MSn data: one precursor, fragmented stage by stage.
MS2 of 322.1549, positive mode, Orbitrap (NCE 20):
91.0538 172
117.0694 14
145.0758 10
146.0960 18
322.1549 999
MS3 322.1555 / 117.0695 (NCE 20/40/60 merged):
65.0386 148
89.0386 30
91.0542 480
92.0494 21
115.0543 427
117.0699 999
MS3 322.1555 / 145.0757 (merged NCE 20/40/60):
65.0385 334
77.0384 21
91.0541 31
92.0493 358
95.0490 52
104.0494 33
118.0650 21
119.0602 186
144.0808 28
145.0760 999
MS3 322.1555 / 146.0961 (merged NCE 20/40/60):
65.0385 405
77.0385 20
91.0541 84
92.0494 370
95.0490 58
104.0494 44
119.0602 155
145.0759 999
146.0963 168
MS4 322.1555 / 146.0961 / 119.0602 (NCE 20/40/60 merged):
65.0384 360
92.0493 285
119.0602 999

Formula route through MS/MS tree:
C19H20N3O2+, minus C10H11NO2 gives C9H9N2+
C19H20N3O2+, minus C9H8N2O2 gives C10H12N+
ADDUCT	[M+H]+
FORMULA	C19H19N3O2
SMILES	c1(COCC(=O)N2CC(n3cnc4ccccc43)C2)ccccc1
